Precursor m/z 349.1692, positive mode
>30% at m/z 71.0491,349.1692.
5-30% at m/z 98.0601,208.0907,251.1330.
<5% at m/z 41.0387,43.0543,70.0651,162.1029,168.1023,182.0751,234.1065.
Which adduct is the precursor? [M+H]+
Formula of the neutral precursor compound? C17H24N4O2S
Neutral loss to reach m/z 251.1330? C5H6O2
Give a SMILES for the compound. N1(c2cc(C3CC3)nc(SC)n2)CCN(C(=O)C2CCCO2)CC1
MS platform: Orbitrap ID-X
Which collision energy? stepped or merged NCE 20/60
